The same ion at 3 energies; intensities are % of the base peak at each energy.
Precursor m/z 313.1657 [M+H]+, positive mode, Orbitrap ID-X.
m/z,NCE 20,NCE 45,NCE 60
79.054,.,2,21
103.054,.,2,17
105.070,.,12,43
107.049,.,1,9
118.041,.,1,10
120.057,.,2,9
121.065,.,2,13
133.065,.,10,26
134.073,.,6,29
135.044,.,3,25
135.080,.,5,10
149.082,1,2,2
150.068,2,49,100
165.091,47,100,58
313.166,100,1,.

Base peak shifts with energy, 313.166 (C17H21N4O2+) first, then 150.068 (C9H10O2+) at the top of the ramp.
Formula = C17H20N4O2
Smiles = COc1ccc(CCNc2nccn3nc(C)cc23)cc1OC
